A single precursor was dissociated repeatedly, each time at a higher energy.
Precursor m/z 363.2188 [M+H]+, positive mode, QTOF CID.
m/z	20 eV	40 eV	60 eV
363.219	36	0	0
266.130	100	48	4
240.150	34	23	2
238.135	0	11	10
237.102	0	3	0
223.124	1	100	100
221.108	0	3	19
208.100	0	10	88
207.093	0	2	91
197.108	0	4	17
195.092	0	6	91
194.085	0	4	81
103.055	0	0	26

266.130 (C16H16N3O+) rules the low-energy spectrum, and 223.124 (C15H15N2+) rules the high-energy one.
fragments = 266.130 C16H16N3O+, 240.150 C15H18N3+, 238.135 C15H16N3+, 223.124 C15H15N2+, 221.108 C15H13N2+, 208.100 C14H12N2+, 207.093 C14H11N2+, 197.108 C13H13N2+
formula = C22H26N4O
smiles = O=C(NC1CC=CCC1)N1CCC(c2nccc(-c3ccccc3)n2)CC1
name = N-(cyclohex-3-en-1-yl)-4-(4-phenylpyrimidin-2-yl)piperidine-1-carboxamide
